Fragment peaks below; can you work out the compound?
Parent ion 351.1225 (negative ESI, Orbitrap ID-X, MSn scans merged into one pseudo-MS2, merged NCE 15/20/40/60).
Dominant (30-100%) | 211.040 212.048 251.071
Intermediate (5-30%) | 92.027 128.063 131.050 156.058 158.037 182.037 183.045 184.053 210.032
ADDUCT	[M-H]-
FORMULA	C21H20O5
SMILES	C#CCOc1ccc(C(=O)c2ccc(OCCCCC(=O)O)cc2)cc1
NAME	5-(4-(4-(Prop-2-yn-1-yloxy)benzoyl)phenoxy)pentanoic acid
